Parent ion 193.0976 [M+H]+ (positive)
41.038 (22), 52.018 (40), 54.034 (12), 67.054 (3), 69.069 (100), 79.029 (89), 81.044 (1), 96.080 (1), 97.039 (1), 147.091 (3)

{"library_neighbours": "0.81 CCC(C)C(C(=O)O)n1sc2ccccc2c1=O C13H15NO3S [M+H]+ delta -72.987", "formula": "C10H12N2O2", "smiles": "O=C(O)c1ccnc(C2CCCC2)n1", "instrument": "Orbitrap ID-X", "collision_energy": "NCE 60%"}
